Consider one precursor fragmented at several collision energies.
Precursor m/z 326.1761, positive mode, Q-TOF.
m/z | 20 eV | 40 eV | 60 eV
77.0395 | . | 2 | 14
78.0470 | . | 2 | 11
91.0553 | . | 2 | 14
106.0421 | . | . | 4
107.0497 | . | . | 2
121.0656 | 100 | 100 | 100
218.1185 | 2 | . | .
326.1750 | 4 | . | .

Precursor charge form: [M+H]+. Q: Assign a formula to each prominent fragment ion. 121.0656 C8H9O+, 91.0553 C7H7+, 78.0470 C6H6+, 77.0395 C6H5+. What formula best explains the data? C20H23NO3. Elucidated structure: COc1ccc(CN(C(=O)CCc2ccccc2O)C2CC2)cc1.
